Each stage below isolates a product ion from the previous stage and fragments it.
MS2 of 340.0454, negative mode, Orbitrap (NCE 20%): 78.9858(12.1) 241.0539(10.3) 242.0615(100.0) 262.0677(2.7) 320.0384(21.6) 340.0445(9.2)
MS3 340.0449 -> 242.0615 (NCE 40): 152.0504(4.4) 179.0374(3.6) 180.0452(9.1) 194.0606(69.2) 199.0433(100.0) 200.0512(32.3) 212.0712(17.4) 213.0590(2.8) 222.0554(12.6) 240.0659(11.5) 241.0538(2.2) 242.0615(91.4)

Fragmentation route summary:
C15H12F2NO4S- -(CH3FO2S)-> C14H9FNO2-
What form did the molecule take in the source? [M-H]-
What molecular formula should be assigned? C15H13F2NO4S
Give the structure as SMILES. N(c1ccc(C(C)=O)cc1Oc1ccc(F)cc1F)S(C)(=O)=O
